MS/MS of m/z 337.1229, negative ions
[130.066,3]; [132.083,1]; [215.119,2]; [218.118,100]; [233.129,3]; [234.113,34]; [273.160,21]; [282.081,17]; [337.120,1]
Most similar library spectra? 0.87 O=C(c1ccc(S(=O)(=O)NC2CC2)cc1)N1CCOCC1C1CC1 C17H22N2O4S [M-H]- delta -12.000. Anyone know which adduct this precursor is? [M-H]-. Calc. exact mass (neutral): 338.1300. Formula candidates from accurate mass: C16H22N2O4S (+0.4 ppm), C14H24F2N2OS2 (+1.1 ppm), C24H18O2 (-1.5 ppm), C7H21F3N8S2 (+5.6 ppm); 66 CHNOPSFCl formulas within 10 ppm. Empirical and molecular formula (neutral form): C16H22N2O4S. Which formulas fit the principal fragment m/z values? 282.081 C13H16NO4S-, 218.118 C13H16NO2-. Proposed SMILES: CC1CN(C(=O)c2ccc(S(=O)(=O)NC3CC3)cc2)CCCO1. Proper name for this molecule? N-cyclopropyl-4-(2-methyl-1,4-oxazepane-4-carbonyl)benzene-1-sulfonamide. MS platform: Bruker timsTOF Pro 2. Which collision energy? 40 eV. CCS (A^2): 184.8.
